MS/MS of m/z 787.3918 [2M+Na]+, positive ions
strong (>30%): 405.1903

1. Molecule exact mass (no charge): 382.2005
2. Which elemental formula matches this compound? C21H26N4O3
3. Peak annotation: 405.1903 C21H26N4NaO3+
4. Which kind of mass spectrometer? Bruker timsTOF Pro 2
5. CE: 20 eV
6. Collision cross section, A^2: 276.4
